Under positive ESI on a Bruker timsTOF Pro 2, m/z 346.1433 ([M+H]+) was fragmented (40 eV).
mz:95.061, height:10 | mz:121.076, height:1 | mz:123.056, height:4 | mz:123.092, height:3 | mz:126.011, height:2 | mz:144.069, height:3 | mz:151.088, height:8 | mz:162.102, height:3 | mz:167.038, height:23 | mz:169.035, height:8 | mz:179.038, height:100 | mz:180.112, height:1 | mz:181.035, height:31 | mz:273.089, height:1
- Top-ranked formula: C17H20ClN5O
- Product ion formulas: 179.038 C9H8ClN2+; 167.038 C8H8ClN2+; 123.056 C6H7N2O+; 95.061 C5H7N2+
- Output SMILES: Cn1nccc1C1OCCC1NCc1nc2cc(Cl)ccc2n1C
